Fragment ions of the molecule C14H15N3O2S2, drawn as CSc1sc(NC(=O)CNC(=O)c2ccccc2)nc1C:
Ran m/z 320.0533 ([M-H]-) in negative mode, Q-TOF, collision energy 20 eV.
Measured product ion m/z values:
strong (>30%): 305.0304 143.9824 159.0058 320.0543
medium (5-30%): 160.0409
